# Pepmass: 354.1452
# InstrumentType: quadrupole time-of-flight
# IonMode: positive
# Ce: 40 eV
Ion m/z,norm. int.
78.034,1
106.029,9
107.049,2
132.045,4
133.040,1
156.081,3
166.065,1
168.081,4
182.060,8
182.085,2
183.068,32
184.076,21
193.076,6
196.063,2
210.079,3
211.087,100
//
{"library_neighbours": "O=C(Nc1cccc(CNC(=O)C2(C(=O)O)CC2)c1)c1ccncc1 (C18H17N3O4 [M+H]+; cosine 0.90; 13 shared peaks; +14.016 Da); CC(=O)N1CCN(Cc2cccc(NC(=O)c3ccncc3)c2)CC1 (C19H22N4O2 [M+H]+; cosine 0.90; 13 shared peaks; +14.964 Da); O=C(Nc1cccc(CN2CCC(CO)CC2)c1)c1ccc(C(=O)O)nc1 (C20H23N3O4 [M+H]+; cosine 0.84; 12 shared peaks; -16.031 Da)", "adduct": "[M+H]+", "neutral_mass": "353.1376", "formula": "C19H19N3O4", "smiles": "O=C(Nc1cccc(CNC(=O)C2(C(=O)O)CCC2)c1)c1ccncc1"}
